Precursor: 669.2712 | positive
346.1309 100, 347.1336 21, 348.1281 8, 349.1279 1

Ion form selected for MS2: [2M+Na]+
Molecular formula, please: C14H21N5O2S
Peak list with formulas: 346.1309 C14H21N5NaO2S+
Which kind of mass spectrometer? Bruker timsTOF Pro 2
Which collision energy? 20 eV
CCS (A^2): 257.8
